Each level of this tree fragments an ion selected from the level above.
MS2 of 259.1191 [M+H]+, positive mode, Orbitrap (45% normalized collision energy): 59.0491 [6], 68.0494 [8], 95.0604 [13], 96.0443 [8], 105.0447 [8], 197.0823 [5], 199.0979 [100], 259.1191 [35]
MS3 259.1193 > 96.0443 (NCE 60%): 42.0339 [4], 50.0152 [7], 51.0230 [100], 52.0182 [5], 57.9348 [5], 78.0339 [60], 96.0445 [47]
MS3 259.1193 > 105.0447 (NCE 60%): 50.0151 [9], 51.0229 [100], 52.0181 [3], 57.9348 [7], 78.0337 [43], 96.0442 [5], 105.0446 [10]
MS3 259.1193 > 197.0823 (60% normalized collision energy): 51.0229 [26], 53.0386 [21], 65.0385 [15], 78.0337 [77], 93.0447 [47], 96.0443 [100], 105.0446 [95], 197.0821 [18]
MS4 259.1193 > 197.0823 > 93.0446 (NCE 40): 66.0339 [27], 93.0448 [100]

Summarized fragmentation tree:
C13H15N4O2+ -(C7H10N2O2)-> C6H5N2+
C13H15N4O2+ -(C2H6O2)-> C11H9N4+ -(C6H4N2)-> C5H5N2+
Elemental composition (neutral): C13H14N4O2. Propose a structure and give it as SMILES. O=C(OC)C1CCn2c(nnc2-c2cccnc2)C1.
